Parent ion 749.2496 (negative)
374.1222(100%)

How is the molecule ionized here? [2M-H]-. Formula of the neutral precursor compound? C17H20F3NO5. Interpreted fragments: 374.1222 C17H19F3NO5-. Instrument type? Bruker timsTOF Pro 2. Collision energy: 20 eV. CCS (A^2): 255.6.
